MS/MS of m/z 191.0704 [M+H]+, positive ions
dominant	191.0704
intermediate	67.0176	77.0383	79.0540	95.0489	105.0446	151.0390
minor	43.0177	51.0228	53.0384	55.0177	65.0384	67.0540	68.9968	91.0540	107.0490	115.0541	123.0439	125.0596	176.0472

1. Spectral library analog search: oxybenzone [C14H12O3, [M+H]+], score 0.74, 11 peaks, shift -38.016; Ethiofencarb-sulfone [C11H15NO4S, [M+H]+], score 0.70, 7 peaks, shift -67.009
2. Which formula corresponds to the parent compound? C11H10O3
3. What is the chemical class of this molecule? Phenylpropanoids and polyketides / Isocoumarins and derivatives
4. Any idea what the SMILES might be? Cc1cc2c(C)cc(O)cc2c(=O)o1
5. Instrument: Orbitrap ID-X
6. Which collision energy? merged NCE 20/60
